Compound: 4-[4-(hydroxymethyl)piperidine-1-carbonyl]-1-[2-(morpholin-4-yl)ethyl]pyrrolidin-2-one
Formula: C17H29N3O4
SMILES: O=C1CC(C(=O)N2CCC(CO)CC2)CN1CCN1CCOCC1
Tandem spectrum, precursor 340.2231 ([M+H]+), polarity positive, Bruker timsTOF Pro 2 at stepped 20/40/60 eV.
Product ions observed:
mz = 82.066 rel_int = 8 ion = C5H8N+
mz = 110.061 rel_int = 44 ion = C6H8NO+
mz = 114.092 rel_int = 3 ion = C6H12NO+
mz = 128.107 rel_int = 5 ion = C7H14NO+
mz = 196.134 rel_int = 2 ion = C11H18NO2+
mz = 210.113 rel_int = 3 ion = C11H16NO3+
mz = 224.129 rel_int = 4 ion = C12H18NO3+
mz = 253.155 rel_int = 61 ion = C13H21N2O3+
mz = 340.225 rel_int = 100 ion = C17H30N3O4+
CCS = 181.2
